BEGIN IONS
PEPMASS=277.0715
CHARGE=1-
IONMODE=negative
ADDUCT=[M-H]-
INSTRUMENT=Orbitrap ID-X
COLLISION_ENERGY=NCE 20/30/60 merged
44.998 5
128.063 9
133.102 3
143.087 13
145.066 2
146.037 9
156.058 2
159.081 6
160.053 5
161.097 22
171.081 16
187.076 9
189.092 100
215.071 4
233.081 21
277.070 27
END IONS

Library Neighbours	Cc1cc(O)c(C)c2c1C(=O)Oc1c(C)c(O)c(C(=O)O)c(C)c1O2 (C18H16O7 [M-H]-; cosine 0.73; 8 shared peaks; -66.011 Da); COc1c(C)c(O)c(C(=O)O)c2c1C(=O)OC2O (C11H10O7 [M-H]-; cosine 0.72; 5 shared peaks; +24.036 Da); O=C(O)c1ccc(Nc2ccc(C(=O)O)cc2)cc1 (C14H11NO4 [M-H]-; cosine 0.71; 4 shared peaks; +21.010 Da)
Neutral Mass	278.0790
Formula	C14H14O6
Fragments	233.081 C13H13O4-; 189.092 C12H13O2-; 161.097 C11H13O-
Neutral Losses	CO2 (carbon dioxide) to 233.081
Class	Lipids and lipid-like molecules / Prenol lipids
Np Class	Terpenoids / Monoterpenoids / Iridoids monoterpenoids
Groups	carboxylic acid, lactone
Name	beta-Dihydroplumericinic acid
Smiles	CCC1C(=O)OC23C=CC4C(C(=O)O)=COC(OC12)C43
